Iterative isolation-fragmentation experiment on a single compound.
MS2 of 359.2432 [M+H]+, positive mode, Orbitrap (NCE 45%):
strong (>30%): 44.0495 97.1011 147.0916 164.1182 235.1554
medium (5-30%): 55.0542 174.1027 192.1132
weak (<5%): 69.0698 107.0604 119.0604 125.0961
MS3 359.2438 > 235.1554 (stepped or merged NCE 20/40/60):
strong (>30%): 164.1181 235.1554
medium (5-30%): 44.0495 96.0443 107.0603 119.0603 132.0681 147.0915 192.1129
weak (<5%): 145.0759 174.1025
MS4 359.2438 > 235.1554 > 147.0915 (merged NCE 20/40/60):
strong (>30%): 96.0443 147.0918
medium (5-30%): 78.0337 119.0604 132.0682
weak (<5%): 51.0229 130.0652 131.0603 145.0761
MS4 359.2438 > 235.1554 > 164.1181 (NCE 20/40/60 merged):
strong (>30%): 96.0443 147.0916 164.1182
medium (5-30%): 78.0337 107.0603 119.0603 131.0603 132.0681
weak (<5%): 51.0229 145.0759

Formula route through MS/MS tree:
C20H31N4O2+ -(C8H12O)-> C12H19N4O+ -(C3H8N2O)-> C9H11N2+
C20H31N4O2+ -(C8H12O)-> C12H19N4O+ -(C3H5NO)-> C9H14N3+
Question: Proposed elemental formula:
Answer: C20H30N4O2
Question: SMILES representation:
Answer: CC(NC(=O)CC1CCCCC1)C(=O)NC1CCN(c2ccccn2)C1
